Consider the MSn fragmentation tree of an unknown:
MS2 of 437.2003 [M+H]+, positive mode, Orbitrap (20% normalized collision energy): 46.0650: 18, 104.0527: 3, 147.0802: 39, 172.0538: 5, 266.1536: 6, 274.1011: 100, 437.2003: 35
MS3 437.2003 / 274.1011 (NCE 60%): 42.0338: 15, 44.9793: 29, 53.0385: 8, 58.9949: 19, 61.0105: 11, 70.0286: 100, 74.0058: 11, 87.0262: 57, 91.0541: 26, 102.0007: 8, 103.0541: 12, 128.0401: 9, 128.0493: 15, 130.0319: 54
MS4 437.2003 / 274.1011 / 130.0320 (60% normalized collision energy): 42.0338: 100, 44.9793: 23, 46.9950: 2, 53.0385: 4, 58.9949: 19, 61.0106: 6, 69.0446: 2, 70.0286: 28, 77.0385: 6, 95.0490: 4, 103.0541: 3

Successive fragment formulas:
C24H29N4O2S+, minus C10H13NO gives C14H16N3OS+
{"formula": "C24H28N4O2S", "smiles": "CC(C)c1ccc(C(=O)NC(Cc2ccccc2)c2nnc(N3CCSCC3)o2)cc1"}
